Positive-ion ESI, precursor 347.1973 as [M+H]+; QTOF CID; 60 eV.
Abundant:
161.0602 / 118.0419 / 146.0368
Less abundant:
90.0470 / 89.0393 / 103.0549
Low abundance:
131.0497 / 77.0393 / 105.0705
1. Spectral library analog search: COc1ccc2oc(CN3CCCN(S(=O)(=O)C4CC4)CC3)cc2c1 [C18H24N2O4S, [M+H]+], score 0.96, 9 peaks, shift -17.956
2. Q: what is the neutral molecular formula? C19H26N2O4
3. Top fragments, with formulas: 161.0602 C10H9O2+; 146.0368 C9H6O2+; 131.0497 C9H7O+; 118.0419 C8H6O+; 103.0549 C8H7+; 90.0470 C7H6+; 89.0393 C7H5+; 77.0393 C6H5+
4. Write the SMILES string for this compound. COc1cccc2cc(CNC(C)(C)C(=O)N3CCC(O)CC3)oc12
